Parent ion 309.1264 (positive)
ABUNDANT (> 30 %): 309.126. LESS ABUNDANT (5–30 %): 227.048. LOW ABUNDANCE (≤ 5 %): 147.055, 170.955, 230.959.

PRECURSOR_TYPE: [M+H]+
Chemical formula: C15H20N2O3S
Assign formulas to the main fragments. 227.048 C9H11N2O3S+
Predicted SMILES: O=C(c1cccnc1)N1CC(S(=O)(=O)C2CCCCC2)C1
Instrument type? Orbitrap ID-X
Collision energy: 20% (normalized)
